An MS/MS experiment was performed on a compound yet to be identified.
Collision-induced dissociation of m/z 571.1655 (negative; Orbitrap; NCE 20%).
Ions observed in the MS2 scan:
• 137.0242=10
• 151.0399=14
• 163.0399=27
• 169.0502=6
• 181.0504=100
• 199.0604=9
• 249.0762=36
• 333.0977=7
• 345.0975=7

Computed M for [M+HCOO]-: 571.1655 - 44.9982 = 526.1673
We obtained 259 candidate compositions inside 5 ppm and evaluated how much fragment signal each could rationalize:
C21H22N10O7 0.0 ppm, 100%
C25H31FO9S 0.0 ppm, 100%
C24H30O13 -2.6 ppm, 100%
Parsimony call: C24H30O13 (-2.6 ppm, RDBE 10) beats C21H22N10O7, which covers the fragments equally but needs more heteroatom kinds.
Assigned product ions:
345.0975 C18H17O7-, loss of C7H14O8
249.0762 C13H13O5-, loss of C12H18O10
199.0604 C9H11O5-, loss of C16H20O10
181.0504 C9H9O4-, loss of C16H22O11
163.0399 C9H7O3-, loss of C16H24O12
151.0399 C8H7O3-, loss of C17H24O12
137.0242 C7H5O3-, loss of C18H26O12
Possible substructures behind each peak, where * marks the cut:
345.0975 *C1OC=CC2C(OC(=O)c3ccc(OC)c(OC)c3)C3OC3(CO)C12
199.0604 *OC1OC=CC2C(O*)C3OC3(CO)C12
181.0504 *OC(=O)c1ccc(OC)c(OC)c1
163.0399 *C(=O)c1ccc(OC)c(OC)c1
So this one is 6-O-Veratroylcatalpol, C24H30O13, with SMILES COc1ccc(C(=O)OC2C3C=COC(OC4OC(CO)C(O)C(O)C4O)C3C3(CO)OC23)cc1OC.
Biosynthetic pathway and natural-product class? Terpenoids; Monoterpenoids
